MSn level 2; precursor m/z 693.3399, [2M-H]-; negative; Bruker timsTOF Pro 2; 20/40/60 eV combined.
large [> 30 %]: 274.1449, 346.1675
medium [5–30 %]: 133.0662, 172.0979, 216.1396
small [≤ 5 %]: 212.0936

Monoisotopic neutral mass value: 347.1733
Molecular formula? C19H25NO5
Structure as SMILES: O=C(O)CCN(C(=O)COc1ccc2c(c1)CCC2)C1CCOCC1
